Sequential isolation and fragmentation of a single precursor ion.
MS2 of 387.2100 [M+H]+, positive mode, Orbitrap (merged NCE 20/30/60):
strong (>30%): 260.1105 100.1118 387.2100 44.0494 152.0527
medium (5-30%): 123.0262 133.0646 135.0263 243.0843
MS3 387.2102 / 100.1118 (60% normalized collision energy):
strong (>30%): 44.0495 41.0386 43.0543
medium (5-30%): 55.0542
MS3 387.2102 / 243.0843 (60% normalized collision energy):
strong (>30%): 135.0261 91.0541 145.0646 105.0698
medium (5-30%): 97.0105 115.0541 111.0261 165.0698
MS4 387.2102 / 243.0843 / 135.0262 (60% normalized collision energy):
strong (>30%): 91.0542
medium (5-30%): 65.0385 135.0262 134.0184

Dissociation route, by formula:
C22H31N2O2S+, minus C16H17NO2S gives C6H14N+
C22H31N2O2S+, minus C7H16N2O gives C15H15OS+, minus C7H8O gives C8H7S+
Deduce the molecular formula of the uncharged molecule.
C22H30N2O2S
Class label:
Carboxylic acids and derivatives / Amino acids, peptides, and analogues
Output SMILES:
CCC(C)CNCC(=O)N1CCc2sccc2C1COc1cccc(C)c1
Identity:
RU-SKI 43
